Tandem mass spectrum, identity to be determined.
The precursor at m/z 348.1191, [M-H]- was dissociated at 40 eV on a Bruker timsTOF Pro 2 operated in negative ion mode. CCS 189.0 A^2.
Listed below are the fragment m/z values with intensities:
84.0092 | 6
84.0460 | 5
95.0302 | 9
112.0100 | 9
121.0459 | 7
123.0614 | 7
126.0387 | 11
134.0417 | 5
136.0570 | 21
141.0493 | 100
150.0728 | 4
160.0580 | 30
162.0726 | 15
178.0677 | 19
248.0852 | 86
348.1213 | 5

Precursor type [M-H]-; M(neutral) = 348.1191 + 1.0073 = 349.1264 Da.
Mass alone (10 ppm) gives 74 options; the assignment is C17H20FN3O2S, error +1.0 ppm, RDBE 9.
Product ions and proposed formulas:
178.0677 C10H9FNO-, loss of C7H10N2OS
162.0726 C10H9FN-, loss of C7H10N2O2S
160.0580 C10H7FN-, loss of C7H12N2O2S
141.0493 C6H9N2S-, loss of C11H10FNO2
136.0570 C8H7FN-, loss of C9H12N2O2S
126.0387 C6H8NS-, loss of C11H11FN2O2
121.0459 C8H6F-, loss of C9H13N3O2S
112.0100 C4H4N2S-, loss of C13H15FNO2
95.0302 C6H4F-, loss of C11H15N3O2S
Possible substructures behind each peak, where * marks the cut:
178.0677 *N1CC(O)CC1c1cccc(F)c1
162.0726 *C1CC(c2cccc(F)c2)N(*)C1
160.0580 *C1CC(c2cccc(F)c2)N(*)C1
141.0493 *Nc1nc(CC)c(C)s1
Pretty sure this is N-(4-ethyl-5-methyl-1,3-thiazol-2-yl)-2-(3-fluorophenyl)-4-hydroxypyrrolidine-1-carboxamide, C17H20FN3O2S, SMILES CCc1nc(NC(=O)N2CC(O)CC2c2cccc(F)c2)sc1C.
